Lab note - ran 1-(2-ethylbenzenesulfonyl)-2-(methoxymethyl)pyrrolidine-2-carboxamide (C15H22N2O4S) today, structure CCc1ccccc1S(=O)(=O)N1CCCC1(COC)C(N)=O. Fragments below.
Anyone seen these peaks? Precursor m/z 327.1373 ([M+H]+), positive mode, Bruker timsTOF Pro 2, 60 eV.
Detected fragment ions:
77.0392 / 70
79.0551 / 63
80.0503 / 9
81.0455 / 22
82.0659 / 17
91.0549 / 3
97.0526 / 2
98.0609 / 4
103.0549 / 69
105.0707 / 100
109.0769 / 18
112.0761 / 2
114.0920 / 13
Collision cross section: 166.7
